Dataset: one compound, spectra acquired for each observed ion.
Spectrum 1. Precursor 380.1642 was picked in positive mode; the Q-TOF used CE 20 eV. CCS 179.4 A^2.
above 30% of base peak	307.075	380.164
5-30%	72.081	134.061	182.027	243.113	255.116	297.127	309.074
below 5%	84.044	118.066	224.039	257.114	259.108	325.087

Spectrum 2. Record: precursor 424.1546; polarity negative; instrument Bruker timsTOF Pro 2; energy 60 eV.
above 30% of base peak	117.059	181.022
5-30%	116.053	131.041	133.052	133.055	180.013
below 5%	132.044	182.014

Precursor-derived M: 379.1569 from 380.1642 as [M+H]+, 379.1564 from 424.1546 as [M+HCOO]-.
Formula	C18H25N3O4S
Fragments	from the [M+H]+ precursor, 307.075 C14H15N2O4S+, 255.116 C12H19N2O2S+, 243.113 C14H15N2O2+, 134.061 C8H8NO+, 72.081 C4H10N+
Smiles	CCN(CC)S(=O)(=O)c1ccc2c(c1)CCN2C(=O)CC1CCC(=O)N1
